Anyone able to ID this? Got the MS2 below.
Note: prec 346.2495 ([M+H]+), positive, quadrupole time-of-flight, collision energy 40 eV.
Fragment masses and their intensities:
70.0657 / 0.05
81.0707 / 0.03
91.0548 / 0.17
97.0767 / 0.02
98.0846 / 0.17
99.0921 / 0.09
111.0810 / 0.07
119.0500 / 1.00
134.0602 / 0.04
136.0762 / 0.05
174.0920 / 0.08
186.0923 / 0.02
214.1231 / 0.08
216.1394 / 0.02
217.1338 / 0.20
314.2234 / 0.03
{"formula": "C20H31N3O2", "smiles": "COC1CCCCC1NC(=O)c1cccc(CN2CCN(C)CC2)c1", "name": "N-(2-methoxycyclohexyl)-3-[(4-methylpiperazin-1-yl)methyl]benzamide"}
